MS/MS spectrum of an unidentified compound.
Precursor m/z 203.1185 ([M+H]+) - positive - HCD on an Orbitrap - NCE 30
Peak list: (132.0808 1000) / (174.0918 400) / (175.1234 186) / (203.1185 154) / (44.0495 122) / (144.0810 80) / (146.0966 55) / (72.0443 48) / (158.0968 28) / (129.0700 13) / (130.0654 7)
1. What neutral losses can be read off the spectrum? CO (carbon monoxide) to 175.1234
2. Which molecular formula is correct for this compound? C12H14N2O
3. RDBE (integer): 7
4. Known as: L-Praziquanamine
5. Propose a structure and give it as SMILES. O=C1CNCC2c3ccccc3CCN12
